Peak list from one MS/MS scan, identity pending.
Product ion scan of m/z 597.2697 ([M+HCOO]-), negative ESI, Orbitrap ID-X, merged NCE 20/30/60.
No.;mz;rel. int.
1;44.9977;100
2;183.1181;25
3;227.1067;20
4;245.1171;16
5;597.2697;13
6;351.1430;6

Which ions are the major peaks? 245.1171 C15H17O3-, 227.1067 C15H15O2-, 44.9977 CHO2-
Which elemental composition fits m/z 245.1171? C15H17O3-
For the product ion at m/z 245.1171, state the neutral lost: C18H24O7
Chemical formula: C32H40O8
Chemical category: Lipids and lipid-like molecules > Prenol lipids
Candidate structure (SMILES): C=C1C(=O)OC2C1CCC(C)(O)C13C=CC(C)(C21)C1(C3)C(=O)OC2C3C(C)=CCC3C(C)(O)CC(OC(C)=O)C21
Can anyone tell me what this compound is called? Handelin
